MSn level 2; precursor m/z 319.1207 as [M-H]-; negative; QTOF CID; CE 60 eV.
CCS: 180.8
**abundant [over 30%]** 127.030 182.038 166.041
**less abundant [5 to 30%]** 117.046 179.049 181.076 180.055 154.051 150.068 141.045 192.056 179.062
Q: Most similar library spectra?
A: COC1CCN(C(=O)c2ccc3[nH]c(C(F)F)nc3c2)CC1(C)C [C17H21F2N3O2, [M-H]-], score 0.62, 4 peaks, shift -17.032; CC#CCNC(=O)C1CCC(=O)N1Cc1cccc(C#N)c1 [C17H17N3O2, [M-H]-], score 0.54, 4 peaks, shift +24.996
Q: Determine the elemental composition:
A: C18H16N4O2
Q: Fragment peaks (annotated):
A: 182.038 C10H4N3O-; 181.076 C12H9N2-; 166.041 C10H4N3-
Q: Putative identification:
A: N-[1-(3-cyanophenyl)-5-propyl-1H-pyrazol-4-yl]furan-2-carboxamide
Q: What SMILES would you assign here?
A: o1cccc1C(=O)Nc1cnn(-c2cccc(C#N)c2)c1CCC
